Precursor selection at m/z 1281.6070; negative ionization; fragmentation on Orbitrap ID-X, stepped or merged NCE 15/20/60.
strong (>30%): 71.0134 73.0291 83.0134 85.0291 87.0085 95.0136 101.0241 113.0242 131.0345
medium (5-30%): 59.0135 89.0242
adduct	[M+HCOO]-
precursor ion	C60H97O29-
diagnostic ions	113.0242 = hexuronic-acid or hexose ring fragment; 59.0135 = acetate or sugar cross-ring ion
formula	C59H96O27
groups	carboxylic acid; alcohol; glycoside
name	Primulic acid 2
smiles	CC1OC(OC2C(OC3C(O)C(C(=O)O)OC(OC4CCC5(C)C(CCC6(C)C5CCC57OCC8(CCC(C)(C)CC85)C(O)CC67C)C4(C)C)C3OC3OC(CO)C(OC4OCC(O)C(O)C4O)C(O)C3O)OC(CO)C(O)C2O)C(O)C(O)C1O
reported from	Primula veris
